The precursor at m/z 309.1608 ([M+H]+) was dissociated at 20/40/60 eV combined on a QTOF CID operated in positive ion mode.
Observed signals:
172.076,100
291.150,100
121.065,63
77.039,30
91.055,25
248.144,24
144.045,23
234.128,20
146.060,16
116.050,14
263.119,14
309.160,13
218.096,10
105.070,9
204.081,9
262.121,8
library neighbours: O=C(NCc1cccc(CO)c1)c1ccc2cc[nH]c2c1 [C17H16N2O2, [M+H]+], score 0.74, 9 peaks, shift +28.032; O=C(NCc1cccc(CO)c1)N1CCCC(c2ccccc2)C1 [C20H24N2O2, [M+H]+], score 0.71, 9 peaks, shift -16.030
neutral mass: 308.1525
candidate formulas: C13H26Cl2N4 (+0.2 ppm), C10H22FN6O2P (+3.0 ppm), C19H20N2O2 (+3.4 ppm), C11H24N4O4S (+5.5 ppm); 27 CHNOPSFCl formulas within 10 ppm
formula: C19H20N2O2
smiles: CCn1cc(C(=O)NCc2cccc(CO)c2)c2ccccc21
